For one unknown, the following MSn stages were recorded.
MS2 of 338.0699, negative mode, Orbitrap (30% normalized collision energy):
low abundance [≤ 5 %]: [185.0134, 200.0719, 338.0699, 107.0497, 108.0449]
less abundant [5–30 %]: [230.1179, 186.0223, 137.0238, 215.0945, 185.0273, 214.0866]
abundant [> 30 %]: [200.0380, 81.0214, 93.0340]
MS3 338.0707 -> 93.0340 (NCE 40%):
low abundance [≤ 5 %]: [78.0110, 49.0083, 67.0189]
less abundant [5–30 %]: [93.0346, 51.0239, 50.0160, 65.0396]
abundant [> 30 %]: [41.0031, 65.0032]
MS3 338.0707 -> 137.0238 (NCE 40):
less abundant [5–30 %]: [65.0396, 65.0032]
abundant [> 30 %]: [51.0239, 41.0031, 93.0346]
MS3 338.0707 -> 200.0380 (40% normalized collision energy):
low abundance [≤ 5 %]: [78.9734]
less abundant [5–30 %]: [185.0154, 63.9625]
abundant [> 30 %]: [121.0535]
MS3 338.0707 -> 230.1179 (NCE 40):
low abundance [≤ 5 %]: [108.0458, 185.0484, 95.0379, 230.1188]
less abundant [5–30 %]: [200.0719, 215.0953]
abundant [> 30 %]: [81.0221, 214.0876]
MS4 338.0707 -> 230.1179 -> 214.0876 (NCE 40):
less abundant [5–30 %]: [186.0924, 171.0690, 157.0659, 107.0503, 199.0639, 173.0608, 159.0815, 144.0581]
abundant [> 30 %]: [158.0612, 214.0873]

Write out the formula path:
C15H16NO6S- -(C9H11NO5S)-> C6H5O-
C15H16NO6S- -(C8H11NO3S)-> C7H5O3-
C15H16NO6S- -(C7H6O3)-> C8H10NO3S-
Adduct	[M-H]-
Formula	C15H17NO6S
Smiles	COc1ccc(S(=O)(=O)NCc2cc(C(=O)O)c(C)o2)cc1C
